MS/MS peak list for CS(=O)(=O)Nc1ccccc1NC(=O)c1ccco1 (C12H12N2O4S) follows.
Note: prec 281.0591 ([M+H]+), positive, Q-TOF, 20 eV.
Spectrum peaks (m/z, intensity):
95.0130 -> 9 (C5H3O2+)
184.0638 -> 2 (C11H8N2O+)
185.0714 -> 21 (C11H9N2O+)
202.0743 -> 100 (C11H10N2O2+)
CCS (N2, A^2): 155.5
